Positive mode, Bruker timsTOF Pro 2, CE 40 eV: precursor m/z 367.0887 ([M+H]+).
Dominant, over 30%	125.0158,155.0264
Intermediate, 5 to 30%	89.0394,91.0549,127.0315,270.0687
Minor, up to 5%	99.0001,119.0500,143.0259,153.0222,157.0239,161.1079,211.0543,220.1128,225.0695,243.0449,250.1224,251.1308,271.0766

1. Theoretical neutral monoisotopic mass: 366.0805
2. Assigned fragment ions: 270.0687 C16H13ClNO+, 155.0264 C8H8ClO+, 127.0315 C7H8Cl+, 125.0158 C7H6Cl+, 99.0001 C5H4Cl+, 91.0549 C7H7+, 89.0394 C7H5+
3. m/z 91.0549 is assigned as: C7H7+
4. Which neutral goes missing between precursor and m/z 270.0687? CH7NO2S
5. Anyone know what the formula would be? C17H19ClN2O3S
6. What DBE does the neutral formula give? 9
7. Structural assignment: c1c(S(N)(=O)=O)ccc2c1N(Cc1cc(Cl)ccc1OC)CCC2
8. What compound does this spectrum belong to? 1-[(5-chloro-2-methoxyphenyl)methyl]-1,2,3,4-tetrahydroquinoline-7-sulfonamide
